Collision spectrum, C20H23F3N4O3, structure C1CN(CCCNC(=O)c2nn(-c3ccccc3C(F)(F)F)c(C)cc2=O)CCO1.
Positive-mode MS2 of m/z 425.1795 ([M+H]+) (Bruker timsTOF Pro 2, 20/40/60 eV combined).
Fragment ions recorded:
{"mz_array": [100.077, 128.108, 205.058, 253.060, 280.070, 281.055, 283.070, 299.065, 310.081, 338.112, 425.181], "intensity_array": [36, 47, 35, 611, 211, 379, 42, 21, 171, 505, 999]}
CCS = 191.2
